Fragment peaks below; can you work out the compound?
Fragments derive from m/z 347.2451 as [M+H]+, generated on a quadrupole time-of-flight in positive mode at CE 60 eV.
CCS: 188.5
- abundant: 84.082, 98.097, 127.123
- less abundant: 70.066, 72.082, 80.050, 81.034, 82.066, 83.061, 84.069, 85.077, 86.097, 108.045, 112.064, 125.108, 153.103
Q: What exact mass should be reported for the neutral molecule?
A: 346.2369
Q: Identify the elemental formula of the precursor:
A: C19H31N4O2+
Q: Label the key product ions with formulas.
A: 127.123 C7H15N2+; 98.097 C6H12N+; 84.082 C5H10N+
Q: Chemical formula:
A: C19H30N4O2
Q: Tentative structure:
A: O=C(NCC(c1ccco1)N1CCCCC1)N1CCN(C2CC2)CC1
Q: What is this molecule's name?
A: 4-cyclopropyl-N-[2-(furan-2-yl)-2-(piperidin-1-yl)ethyl]piperazine-1-carboxamide
